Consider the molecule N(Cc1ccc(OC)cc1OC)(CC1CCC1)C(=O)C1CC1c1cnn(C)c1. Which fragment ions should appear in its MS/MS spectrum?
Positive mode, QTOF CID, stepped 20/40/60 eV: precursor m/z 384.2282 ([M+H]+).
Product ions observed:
high | 151.076 / 121.067 / 246.161 / 149.071
mid | 91.055 / 384.229 / 77.039
low | 111.056 / 94.066 / 80.050 / 178.098
CCS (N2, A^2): 197.9
